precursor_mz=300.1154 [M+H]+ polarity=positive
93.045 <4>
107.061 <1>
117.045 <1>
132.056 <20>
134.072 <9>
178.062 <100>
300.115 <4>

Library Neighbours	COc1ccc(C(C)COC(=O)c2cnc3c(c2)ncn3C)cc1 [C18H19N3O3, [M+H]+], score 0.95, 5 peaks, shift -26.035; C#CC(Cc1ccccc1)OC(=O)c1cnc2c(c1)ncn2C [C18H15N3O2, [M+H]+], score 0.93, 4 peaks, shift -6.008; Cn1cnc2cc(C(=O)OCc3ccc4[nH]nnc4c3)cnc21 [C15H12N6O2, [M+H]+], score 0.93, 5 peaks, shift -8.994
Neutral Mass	299.1070
Formula	C16H14FN3O2
Precursor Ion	C16H15FN3O2+
Fragments	178.062 C8H8N3O2+
Smiles	CC(OC(=O)c1cnc2c(c1)ncn2C)c1ccccc1F
Instrument	Bruker timsTOF Pro 2
Collision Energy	stepped 20/40/60 eV
Ccs	175.5
